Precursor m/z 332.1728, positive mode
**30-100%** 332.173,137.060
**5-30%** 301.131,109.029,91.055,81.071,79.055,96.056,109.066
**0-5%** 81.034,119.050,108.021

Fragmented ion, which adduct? [M+H]+
Which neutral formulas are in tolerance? C9H27ClN7O2P (+0.9 ppm), C15H29Cl2F2N (+3.1 ppm), C16H21N5O3 (+3.3 ppm), C10H26ClN5O5 (+9.9 ppm); 35 CHNOPSFCl formulas within 10 ppm
What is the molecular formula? C16H21N5O3
Note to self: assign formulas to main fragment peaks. 301.131 C15H17N4O3+; 137.060 C8H9O2+; 109.066 C7H9O+; 109.029 C6H5O2+; 96.056 C4H6N3+; 91.055 C7H7+; 81.071 C6H9+; 79.055 C6H7+
Predicted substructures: amide, furan
Which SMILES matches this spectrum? CCCc1occc1C(=O)N1Cc2nnc(C)n2CC1C(=O)NC
Putative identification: N,3-dimethyl-7-(2-propylfuran-3-carbonyl)-5H,6H,7H,8H-[1,2,4]triazolo[4,3-a]pyrazine-6-carboxamide
Instrument: Bruker timsTOF Pro 2
CE: stepped 20/40/60 eV
Collision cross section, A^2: 179.7
